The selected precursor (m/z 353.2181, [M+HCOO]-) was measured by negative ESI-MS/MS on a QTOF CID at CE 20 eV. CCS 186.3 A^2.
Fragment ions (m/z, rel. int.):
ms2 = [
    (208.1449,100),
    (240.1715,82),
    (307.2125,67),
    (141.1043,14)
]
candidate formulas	C11H29ClN8 (-1.5 ppm), C16H28N4O2 (-4.3 ppm), C12H24N10 (+4.4 ppm), C13H29FN4O3 (-8.0 ppm), C19H32OS (+8.1 ppm); 12 CHNOPSFCl formulas within 10 ppm
formula	C16H28N4O2
fragments	307.2125 C16H27N4O2-; 240.1715 C12H22N3O2-; 208.1449 C11H18N3O-; 141.1043 C7H13N2O-
neutral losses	CH2O2 (formic acid from the adduct) to 307.2125
smiles	CC(C)CNC(=O)N1CCCC(CC(=O)NCC(C)C#N)C1
